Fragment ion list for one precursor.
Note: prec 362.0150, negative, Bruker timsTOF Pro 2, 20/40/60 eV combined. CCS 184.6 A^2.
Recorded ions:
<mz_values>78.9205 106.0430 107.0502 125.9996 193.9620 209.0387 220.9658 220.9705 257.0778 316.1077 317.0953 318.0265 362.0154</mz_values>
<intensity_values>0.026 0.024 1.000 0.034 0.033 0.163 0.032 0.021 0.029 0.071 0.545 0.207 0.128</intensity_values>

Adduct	[M-H]-
Formula	C15H14BrN3O3
Smiles	O=C(O)C1CCN(C(=O)c2cnn(-c3cccc(Br)c3)c2)C1
